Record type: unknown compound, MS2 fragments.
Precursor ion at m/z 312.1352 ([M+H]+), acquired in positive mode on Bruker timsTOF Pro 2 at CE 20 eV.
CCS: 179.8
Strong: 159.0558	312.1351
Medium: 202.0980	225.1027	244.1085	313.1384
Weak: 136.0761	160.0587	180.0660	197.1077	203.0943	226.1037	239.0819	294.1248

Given [M+H]+, one obtains M = 312.1352 - 1.0073 = 311.1279 Da.
Mass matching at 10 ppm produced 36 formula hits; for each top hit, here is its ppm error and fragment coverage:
C8H19FN7O3P +2.6 ppm, 81%
C17H17N3O3 +3.0 ppm, 81%
C11H18N7O2P +6.3 ppm, 77%
C10H14FN9O2 +8.0 ppm, 79%
Equal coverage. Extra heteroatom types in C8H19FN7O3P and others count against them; C17H17N3O3 stands (+3.0 ppm, RDBE 11).
Observed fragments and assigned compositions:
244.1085 C13H14N3O2+, loss of C4H4O
202.0980 C11H12N3O+, loss of C6H6O2
159.0558 C9H7N2O+, loss of C8H11NO2
Parts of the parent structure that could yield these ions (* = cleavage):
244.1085 *C1CN(C(=O)c2ccc3c(c2)ncn3C)CCO1
159.0558 *C(=O)c1ccc2c(c1)ncn2C
The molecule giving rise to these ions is c1ccoc1C1CN(C(=O)c2ccc3c(c2)ncn3C)CCO1 (C17H17N3O3).
